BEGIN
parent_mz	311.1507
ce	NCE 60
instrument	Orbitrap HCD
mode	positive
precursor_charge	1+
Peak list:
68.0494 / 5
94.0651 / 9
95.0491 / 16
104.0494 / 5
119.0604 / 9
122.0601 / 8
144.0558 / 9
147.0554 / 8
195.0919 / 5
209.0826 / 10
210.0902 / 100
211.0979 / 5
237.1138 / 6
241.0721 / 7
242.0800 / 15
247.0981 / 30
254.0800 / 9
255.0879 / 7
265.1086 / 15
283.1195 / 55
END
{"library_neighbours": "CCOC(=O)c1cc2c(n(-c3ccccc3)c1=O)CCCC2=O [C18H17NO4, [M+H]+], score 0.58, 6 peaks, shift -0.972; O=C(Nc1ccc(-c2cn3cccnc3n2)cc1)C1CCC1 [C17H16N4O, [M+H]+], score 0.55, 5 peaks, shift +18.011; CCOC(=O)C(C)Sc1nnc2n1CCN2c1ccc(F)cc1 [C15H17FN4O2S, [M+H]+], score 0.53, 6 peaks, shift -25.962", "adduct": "[M+H]+", "candidate_formulas": "C17H18N4O2 (+1.4 ppm), C12H21F3N4S (-1.5 ppm), C11H24Cl2N6 (-1.7 ppm), C14H19FN4O3 (-2.2 ppm); 16 CHNOPSFCl formulas within 5 ppm", "formula": "C17H18N4O2", "fragments": "283.1195 C15H15N4O2+; 265.1086 C15H13N4O+; 247.0981 C15H11N4+", "neutral_losses": "C2H4 (ethylene) to 283.1195, C2H6O (ethanol) to 265.1086", "class": "Organoheterocyclic compounds > Azoles > Triazoles", "smiles": "CCCc1c(C(=O)OCC)cnc2nc(-c3ccccc3)nn12"}
